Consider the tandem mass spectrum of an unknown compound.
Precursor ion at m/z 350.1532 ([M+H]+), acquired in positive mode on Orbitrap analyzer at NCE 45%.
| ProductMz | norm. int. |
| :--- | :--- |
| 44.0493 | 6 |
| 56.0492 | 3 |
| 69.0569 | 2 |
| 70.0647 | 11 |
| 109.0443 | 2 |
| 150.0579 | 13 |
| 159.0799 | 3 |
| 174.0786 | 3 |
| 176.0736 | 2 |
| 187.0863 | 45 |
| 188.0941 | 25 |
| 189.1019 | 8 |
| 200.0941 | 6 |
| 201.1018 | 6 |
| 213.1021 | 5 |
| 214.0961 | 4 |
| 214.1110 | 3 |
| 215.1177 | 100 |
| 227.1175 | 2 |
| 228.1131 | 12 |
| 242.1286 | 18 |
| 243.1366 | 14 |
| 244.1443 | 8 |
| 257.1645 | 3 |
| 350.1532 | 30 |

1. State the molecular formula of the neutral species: C17H23N3O3S
2. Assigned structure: c1c(OC)cccc1-c1cc2n(n1)CCCN(S(=O)(=O)CCC)C2
3. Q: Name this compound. 2-(3-METHOXYPHENYL)-5-(PROPANE-1-SULFONYL)-4H,5H,6H,7H,8H-PYRAZOLO[1,5-A][1,4]DIAZEPINE
